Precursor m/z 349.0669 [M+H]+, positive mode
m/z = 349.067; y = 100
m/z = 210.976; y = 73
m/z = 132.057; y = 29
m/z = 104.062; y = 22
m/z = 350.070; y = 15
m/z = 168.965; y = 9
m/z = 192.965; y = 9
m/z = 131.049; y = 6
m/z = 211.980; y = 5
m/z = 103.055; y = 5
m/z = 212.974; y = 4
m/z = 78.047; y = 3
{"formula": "C15H17BrN4O", "fragments": "210.976 C9H8BrO+, 192.965 C9H6Br+, 168.965 C7H6Br+, 131.049 C9H7O+, 104.062 C8H8+, 103.055 C8H7+", "name": "5-(5-bromo-2-ethylbenzoyl)-4H,5H,6H,7H,8H-[1,2,3]triazolo[1,5-a][1,4]diazepine", "smiles": "CCc1ccc(Br)cc1C(=O)N1CCCn2nncc2C1", "instrument": "Bruker timsTOF Pro 2", "collision_energy": "stepped 20/40/60 eV", "ccs": "176.1"}
